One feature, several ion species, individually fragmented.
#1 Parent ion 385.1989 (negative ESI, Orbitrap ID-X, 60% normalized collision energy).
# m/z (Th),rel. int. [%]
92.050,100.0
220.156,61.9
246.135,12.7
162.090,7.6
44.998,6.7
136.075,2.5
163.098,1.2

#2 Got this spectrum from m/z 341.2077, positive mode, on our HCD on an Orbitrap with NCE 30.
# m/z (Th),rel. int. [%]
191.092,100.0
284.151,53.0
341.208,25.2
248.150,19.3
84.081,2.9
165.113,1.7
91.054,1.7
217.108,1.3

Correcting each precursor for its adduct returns 340.2007 from 385.1989 as [M+HCOO]-, 340.2004 from 341.2077 as [M+H]+.
formula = C18H24N6O
fragments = from the [M+H]+ precursor, 284.151 C15H18N5O+; 248.150 C12H18N5O+; 191.092 C9H11N4O+
smiles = Cc1nc(N2CCN(C)CC2)nc(C)c1NC(=O)Nc1ccccc1
